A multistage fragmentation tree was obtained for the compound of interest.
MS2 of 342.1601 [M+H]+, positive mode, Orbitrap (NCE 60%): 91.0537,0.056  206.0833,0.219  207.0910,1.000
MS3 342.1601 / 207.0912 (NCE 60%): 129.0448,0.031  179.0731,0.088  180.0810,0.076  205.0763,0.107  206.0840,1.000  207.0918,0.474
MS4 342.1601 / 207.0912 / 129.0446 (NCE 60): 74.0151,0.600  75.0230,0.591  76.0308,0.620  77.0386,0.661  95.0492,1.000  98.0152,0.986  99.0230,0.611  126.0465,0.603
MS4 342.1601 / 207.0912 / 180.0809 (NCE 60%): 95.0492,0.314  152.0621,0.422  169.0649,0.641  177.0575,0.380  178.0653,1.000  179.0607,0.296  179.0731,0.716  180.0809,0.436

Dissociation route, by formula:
C22H20N3O+, minus C8H9NO gives C14H11N2+, minus C6H6 gives C8H5N2+
C22H20N3O+, minus C8H9NO gives C14H11N2+, minus CHN gives C13H10N+
Q: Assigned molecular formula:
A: C22H19N3O
Q: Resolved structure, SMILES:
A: O=C(Cc1ccccc1)NC(c1ccccc1)c1nc2ccccc2[nH]1
Q: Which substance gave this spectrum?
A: N-[1H-benzimidazol-2-yl(phenyl)methyl]-2-phenylacetamide
